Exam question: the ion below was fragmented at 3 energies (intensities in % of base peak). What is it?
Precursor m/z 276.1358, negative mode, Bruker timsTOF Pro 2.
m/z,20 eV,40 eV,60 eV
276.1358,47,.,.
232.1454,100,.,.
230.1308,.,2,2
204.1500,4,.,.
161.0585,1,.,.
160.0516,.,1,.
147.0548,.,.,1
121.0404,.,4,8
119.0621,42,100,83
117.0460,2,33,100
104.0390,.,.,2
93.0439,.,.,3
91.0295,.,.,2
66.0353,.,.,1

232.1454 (C13H18N3O-) dominates at low energy and 117.0460 (C7H5N2-) at high energy.
{"adduct": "[M-H]-", "formula": "C14H19N3O3", "smiles": "CC(C)CC(NC(=O)c1ccnc2c1CCN2)C(=O)O"}
